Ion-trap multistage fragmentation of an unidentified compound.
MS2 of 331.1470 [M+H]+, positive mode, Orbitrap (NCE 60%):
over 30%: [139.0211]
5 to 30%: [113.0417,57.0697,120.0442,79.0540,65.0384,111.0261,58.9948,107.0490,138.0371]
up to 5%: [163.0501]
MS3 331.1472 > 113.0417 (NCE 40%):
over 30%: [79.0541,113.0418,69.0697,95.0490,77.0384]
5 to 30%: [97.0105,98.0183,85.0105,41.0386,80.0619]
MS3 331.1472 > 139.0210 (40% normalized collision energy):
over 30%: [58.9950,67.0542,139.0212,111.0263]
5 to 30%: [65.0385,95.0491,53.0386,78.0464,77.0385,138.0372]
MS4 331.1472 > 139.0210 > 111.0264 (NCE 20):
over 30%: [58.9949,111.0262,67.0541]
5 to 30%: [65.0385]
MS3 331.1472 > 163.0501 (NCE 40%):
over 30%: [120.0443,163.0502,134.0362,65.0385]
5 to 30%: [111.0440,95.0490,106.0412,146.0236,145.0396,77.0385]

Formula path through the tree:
C18H23N2O2S+ -(C12H14N2O2)-> C6H9S+
C18H23N2O2S+ -(C11H16N2O)-> C7H7OS+ -(CO)-> C6H7S+
C18H23N2O2S+ -(C10H16S)-> C8H7N2O2+
Formula	C18H22N2O2S
Smiles	C(C)CCOc1cccc(C=NNC(=O)c2csc(C)c2C)c1
